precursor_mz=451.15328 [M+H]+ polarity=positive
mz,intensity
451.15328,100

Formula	C24H23ClN4O3
Instrument	Orbitrap ID-X
Collision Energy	NCE 20%
